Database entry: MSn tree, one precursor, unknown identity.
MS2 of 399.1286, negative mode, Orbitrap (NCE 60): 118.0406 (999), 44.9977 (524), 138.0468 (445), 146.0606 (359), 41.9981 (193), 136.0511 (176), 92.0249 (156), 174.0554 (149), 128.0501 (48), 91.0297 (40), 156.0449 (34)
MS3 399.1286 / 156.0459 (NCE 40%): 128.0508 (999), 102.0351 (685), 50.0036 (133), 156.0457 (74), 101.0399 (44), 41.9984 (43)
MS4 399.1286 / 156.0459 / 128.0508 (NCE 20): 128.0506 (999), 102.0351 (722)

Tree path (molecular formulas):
C17H18F3N4O4-, minus C7H12F3N3O3 gives C10H6NO-, minus CO gives C9H6N-
Question: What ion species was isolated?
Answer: [M+HCOO]-
Question: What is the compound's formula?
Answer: C16H17F3N4O2
Question: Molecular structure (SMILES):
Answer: O=C(NCc1nccn1CC(F)(F)F)NC1c2ccccc2CC1O
